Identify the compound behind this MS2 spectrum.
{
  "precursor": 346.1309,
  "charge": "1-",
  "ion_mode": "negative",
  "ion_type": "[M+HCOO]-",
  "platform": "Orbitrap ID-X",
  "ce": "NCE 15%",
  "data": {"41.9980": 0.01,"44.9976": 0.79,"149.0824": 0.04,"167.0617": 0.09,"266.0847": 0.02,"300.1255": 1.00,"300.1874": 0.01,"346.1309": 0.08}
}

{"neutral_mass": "301.1339", "precursor_ion": "C16H17FN5O3-", "fragments": "300.1255 C15H15FN5O-", "neutral_losses": "CH2O2 (formic acid from the adduct) to 300.1255", "formula": "C15H16FN5O", "rdbe": "10", "groups": "urea, benzene ring, aryl fluoride", "smiles": "O=C(NCc1ccc(F)cc1)NC1CN(c2cnccn2)C1"}
